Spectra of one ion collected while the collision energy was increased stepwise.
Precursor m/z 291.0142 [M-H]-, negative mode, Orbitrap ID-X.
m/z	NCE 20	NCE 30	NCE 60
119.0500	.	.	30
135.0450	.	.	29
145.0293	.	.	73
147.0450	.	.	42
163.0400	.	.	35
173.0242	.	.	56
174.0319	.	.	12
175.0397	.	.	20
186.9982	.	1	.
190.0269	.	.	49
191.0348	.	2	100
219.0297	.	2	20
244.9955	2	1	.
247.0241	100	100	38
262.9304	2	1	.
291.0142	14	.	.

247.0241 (C12H7O6-) rules the low-energy spectrum, and 191.0348 (C10H7O4-) rules the high-energy one.
FORMULA: C13H8O8
CLASS: Phenylpropanoids and polyketides > Isocoumarins and derivatives
NP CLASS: Shikimates and Phenylpropanoids / Coumarins / Isocoumarins
SMILES: O=C1CC(C(=O)O)c2c1oc(=O)c1cc(O)c(O)c(O)c21
NAME: (1S)-7,8,9-trihydroxy-3,5-dioxo-1,2-dihydrocyclopenta[c]isochromene-1-carboxylic acid
